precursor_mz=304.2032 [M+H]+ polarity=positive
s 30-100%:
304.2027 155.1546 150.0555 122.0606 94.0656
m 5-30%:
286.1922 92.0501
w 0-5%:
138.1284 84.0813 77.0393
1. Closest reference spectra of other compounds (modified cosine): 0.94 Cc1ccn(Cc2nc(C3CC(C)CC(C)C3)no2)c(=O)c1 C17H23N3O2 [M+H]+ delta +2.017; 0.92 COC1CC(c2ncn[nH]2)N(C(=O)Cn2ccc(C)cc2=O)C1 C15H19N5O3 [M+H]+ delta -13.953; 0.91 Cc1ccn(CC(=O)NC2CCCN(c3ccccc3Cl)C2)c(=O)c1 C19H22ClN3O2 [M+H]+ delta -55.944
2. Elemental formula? C17H25N3O2
3. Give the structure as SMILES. Cc1ccn(CC(=O)N2CCCCC2C2CCNC2)c(=O)c1
4. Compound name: 4-methyl-1-{2-oxo-2-[2-(pyrrolidin-3-yl)piperidin-1-yl]ethyl}-1,2-dihydropyridin-2-one
5. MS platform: Bruker timsTOF Pro 2
6. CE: stepped 20/40/60 eV
